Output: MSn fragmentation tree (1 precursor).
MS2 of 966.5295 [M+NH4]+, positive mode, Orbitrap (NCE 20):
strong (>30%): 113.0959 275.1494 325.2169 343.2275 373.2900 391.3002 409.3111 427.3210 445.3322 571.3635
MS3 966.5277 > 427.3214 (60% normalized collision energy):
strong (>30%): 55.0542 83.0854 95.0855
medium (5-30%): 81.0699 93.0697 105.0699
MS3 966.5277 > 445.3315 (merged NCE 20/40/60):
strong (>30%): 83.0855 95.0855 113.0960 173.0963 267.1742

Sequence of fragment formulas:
C46H80NO20+ -(C18H37NO17)-> C28H43O3+
C46H80NO20+ -(C18H35NO16)-> C28H45O4+
Q: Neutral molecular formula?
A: C46H76O20
Q: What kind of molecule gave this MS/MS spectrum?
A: Steroidal glycosides
Q: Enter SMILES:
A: CC(C)=C(C)CC(O)C(C)C1CCC2C3C4OC4C4(O)CC(OC5OC(CO)C(OC6OC(CO)C(OC7OC(CO)C(O)C(O)C7O)C(O)C6O)C(O)C5O)CC(O)C4(C)C3CCC12C
